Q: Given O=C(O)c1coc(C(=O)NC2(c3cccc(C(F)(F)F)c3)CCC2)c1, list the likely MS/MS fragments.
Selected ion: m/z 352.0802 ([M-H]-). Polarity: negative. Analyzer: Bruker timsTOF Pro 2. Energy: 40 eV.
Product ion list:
Product m/z|Abund|ion
110.0248|0.13|C5H4NO2-
145.0269|0.67|C7H4F3-
210.0541|1.00|C11H7F3N-
212.0408|0.11|
224.0712|0.15|C14H10NO2-
241.0363|0.34|
252.0654|0.74|C13H9F3NO-
280.0604|0.17|
Ion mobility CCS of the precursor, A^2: 193.6
